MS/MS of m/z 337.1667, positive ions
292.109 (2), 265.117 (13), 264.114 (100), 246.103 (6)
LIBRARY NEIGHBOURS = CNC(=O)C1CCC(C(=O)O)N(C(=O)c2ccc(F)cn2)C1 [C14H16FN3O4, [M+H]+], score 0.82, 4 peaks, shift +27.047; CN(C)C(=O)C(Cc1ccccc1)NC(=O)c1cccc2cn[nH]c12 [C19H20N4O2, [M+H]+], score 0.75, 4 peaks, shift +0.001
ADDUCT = [M+H]+
CANDIDATE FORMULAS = C11H22ClFN8O (+1.5 ppm), C19H20N4O2 (+2.4 ppm), C11H21F5N4O2 (+2.8 ppm), C11H24F4N4OS (-3.8 ppm), C13H22F2N4O4 (-4.4 ppm); 43 CHNOPSFCl formulas within 10 ppm
FORMULA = C19H20N4O2
RDBE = 12
SMILES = Cc1nc(C(=O)NC(Cc2ccccc2)C(=O)N(C)C)ccc1C#N
INSTRUMENT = Bruker timsTOF Pro 2
COLLISION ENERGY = 20 eV
CCS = 182.4
